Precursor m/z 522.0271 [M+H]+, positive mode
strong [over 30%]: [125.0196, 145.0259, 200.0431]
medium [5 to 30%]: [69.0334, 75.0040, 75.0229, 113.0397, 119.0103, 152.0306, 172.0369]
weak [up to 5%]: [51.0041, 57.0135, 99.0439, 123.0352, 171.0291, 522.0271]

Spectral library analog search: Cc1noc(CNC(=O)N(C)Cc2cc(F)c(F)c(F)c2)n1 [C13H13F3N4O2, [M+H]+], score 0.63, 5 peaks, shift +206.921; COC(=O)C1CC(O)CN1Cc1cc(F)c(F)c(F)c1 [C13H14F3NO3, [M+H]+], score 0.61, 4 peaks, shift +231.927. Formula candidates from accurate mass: C28H11NO8S (-1.4 ppm), C20H16Cl2F3N3O4S (+1.5 ppm), C21H13F6NO4S2 (+1.5 ppm), C13H18ClFN5O10PS (+2.6 ppm), C24H12F5NO3S2 (+3.7 ppm); 293 CHNOPSFCl formulas within 5 ppm. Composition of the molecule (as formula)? C20H16Cl2F3N3O4S. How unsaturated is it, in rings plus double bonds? 12. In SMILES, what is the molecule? OCC1OC(Sc2ccc(Cl)c(Cl)c2)C(O)C(n2cc(-c3cc(F)c(F)c(F)c3)nn2)C1O. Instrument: Orbitrap ID-X, MSn scans merged into one pseudo-MS2. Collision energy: stepped or merged NCE 20/30/40/60.
